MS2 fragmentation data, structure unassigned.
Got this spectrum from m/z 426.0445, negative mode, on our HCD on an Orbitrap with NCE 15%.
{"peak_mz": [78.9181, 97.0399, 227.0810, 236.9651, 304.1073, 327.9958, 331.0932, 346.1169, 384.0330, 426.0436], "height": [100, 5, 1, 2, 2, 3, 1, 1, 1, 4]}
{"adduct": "[M-H]-", "diagnostic_ions": "78.9181 = bromide", "formula": "C20H18BrN3O3", "rdbe": "13", "smiles": "Cc1cc(NC(=O)C(Cc2ccccc2)NC(=O)c2ccccc2Br)no1"}
